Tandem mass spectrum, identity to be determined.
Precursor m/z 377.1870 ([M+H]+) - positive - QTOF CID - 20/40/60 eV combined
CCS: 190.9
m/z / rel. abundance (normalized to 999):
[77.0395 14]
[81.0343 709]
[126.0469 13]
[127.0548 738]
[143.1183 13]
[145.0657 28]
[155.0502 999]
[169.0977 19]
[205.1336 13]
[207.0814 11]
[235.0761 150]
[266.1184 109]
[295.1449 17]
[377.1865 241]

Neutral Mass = 376.1787
Fragments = 266.1184 C17H16NO2+, 235.0761 C16H11O2+, 155.0502 C11H7O+, 127.0548 C10H7+, 81.0343 C5H5O+
Formula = C23H24N2O3
Rdbe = 13
Smiles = CN(Cc1ccco1)C(=O)C1CCN(C(=O)c2cccc3ccccc23)CC1
Name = N-[(furan-2-yl)methyl]-N-methyl-1-(naphthalene-1-carbonyl)piperidine-4-carboxamide
